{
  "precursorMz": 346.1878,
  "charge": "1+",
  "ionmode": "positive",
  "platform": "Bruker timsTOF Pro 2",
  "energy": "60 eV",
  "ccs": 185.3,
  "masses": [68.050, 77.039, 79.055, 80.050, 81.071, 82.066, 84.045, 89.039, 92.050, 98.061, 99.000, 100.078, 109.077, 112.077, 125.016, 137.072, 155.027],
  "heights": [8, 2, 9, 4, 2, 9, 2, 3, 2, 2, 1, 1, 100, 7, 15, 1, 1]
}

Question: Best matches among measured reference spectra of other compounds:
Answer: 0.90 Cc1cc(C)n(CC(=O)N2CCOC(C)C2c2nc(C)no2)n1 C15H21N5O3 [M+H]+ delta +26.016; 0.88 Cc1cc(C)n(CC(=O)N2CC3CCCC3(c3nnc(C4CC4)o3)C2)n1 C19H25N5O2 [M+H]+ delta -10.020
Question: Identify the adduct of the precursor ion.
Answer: [M+H]+
Question: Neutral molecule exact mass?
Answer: 345.1801
Question: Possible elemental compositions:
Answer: C9H25ClFN9O2 (+0.4 ppm), C10H29ClN7O2P (-1.1 ppm), C17H23N5O3 (+1.3 ppm), C11H24N9O2P (+4.2 ppm), C12H21F2N9O (-9.2 ppm); 37 CHNOPSFCl formulas within 10 ppm
Question: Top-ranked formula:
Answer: C17H23N5O3
Question: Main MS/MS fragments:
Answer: 109.077 C6H9N2+, 82.066 C5H8N+, 68.050 C4H6N+
Question: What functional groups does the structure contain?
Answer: amide, morpholine, pyrazole
Question: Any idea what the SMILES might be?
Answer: Cc1cc(C)n(CC(=O)N2CCOC(C)C2c2nc(C3CC3)no2)n1
